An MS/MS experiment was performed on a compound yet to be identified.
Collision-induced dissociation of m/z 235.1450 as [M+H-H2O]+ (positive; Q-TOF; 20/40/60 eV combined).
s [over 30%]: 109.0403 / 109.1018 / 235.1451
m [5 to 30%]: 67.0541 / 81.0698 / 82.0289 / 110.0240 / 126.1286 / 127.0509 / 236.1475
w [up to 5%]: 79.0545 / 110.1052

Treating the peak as [M+H-H2O]+ leaves a neutral of 235.1450 + 17.0033 = 252.1483 Da.
There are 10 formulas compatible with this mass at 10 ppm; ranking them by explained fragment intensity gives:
C13H20N2O3 +3.6 ppm, 89%
C8H21ClN6O +6.9 ppm, 73%
C10H21FN2O4 -1.0 ppm, 40%
C10H24N2O3S -9.8 ppm, 40%
C11H25O4P -3.0 ppm, 28%
Best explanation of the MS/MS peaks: C13H20N2O3 (+3.6 ppm, RDBE 5).
Observed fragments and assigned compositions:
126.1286 C8H16N+, loss of C5H3NO2
110.0240 C5H4NO2+, loss of C8H15N
109.1018 C8H13+, loss of C5H6N2O2
109.0403 C5H5N2O+, loss of C8H14O
82.0289 C4H4NO+, loss of C9H15NO
Cleavage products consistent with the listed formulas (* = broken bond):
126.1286 *CC1CCCCCC1N*
110.0240 *C(=O)Cc1ccon1
109.1018 *CC1CCCCCC1*
82.0289 *Cc1ccon1
Assigned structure O=C(Cc1ccon1)NC1CCCCCC1CO; molecular formula C13H20N2O3.
Stereo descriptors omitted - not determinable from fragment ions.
